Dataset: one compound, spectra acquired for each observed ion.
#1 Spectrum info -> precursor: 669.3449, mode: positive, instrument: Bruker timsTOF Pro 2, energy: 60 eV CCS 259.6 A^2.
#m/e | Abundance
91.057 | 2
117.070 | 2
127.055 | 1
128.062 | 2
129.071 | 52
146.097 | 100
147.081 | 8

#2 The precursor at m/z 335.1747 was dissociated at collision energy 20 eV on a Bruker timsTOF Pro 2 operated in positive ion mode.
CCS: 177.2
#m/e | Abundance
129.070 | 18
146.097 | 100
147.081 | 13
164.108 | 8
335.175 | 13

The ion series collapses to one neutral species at 334.1688 from 669.3449 as [2M+H]+, 334.1674 from 335.1747 as [M+H]+.
Question: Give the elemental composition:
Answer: C21H22N2O2
Question: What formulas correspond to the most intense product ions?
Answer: from the [2M+H]+ precursor, 147.081 C10H11O+; 146.097 C10H12N+; 129.071 C10H9+
Question: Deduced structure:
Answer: CC(NC(=O)NC1C2Cc3ccccc3C21)C1COc2ccccc21
